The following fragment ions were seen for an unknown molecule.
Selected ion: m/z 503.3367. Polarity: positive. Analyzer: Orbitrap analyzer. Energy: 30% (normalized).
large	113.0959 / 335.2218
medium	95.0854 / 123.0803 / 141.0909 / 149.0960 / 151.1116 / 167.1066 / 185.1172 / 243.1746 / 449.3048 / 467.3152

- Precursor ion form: [M+H-H2O]+
- Neutral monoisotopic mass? 520.3400
- What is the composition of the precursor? C30H47O6+
- Neutral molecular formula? C30H48O7
- In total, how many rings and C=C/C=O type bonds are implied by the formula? 7
- Superclass/class: Steroids and steroid derivatives
- Structure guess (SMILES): CC(C)(O)CCC(=O)C(C)(O)C1C(O)CC2(C)C3CC=C4C(CC(O)C(O)C4(C)C)C3(C)C(=O)CC12C
- Name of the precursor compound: Cucurbitacin IIb
